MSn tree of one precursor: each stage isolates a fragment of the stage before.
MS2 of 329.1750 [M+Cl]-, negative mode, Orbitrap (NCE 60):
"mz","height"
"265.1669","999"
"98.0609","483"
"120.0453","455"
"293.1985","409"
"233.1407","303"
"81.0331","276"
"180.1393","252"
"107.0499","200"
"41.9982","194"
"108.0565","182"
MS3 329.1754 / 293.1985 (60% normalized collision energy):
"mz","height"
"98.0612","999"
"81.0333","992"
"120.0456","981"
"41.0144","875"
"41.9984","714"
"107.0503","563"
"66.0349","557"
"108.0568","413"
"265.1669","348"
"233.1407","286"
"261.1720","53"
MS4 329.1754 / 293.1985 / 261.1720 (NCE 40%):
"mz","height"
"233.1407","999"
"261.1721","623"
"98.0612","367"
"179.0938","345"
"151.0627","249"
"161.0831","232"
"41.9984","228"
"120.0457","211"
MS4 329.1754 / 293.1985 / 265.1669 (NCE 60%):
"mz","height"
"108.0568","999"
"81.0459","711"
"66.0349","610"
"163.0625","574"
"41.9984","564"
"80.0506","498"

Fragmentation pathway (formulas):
C15H26ClN4O2-, minus ClH gives C15H25N4O2-, minus CH4O gives C14H21N4O-
C15H26ClN4O2-, minus ClH gives C15H25N4O2-, minus C2H4 gives C13H21N4O2-
formula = C15H26N4O2
name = N-(2-ethyl-2-methoxybutyl)-1-[(1H-1,2,3-triazol-5-yl)methyl]cyclobutane-1-carboxamide
smiles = CCC(CC)(CNC(=O)C1(Cc2cn[nH]n2)CCC1)OC
